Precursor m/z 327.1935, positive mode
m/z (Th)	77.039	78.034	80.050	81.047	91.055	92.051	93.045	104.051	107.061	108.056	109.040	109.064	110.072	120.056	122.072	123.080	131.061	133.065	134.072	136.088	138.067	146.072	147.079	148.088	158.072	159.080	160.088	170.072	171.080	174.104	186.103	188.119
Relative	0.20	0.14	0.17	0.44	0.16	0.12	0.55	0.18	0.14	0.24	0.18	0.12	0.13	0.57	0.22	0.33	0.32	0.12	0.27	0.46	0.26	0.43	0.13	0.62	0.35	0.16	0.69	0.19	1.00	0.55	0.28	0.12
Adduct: [M+H]+
Formula: C17H22N6O
Smiles: OCc1ccnc(N2CC(c3nc(C4CC4)n[nH]3)C(C3CC3)C2)n1
Instrument: Bruker timsTOF Pro 2
Collision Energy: 60 eV
Ccs: 184.3
